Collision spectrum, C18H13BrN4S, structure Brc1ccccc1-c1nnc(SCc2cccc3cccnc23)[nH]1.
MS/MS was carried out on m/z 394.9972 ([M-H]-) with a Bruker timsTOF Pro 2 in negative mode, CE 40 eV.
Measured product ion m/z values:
strong (>30%): 78.9198 [Br-] 224.9252
medium (5-30%): 252.9323 [C8H4BrN3S-]
CCS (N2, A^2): 185.8
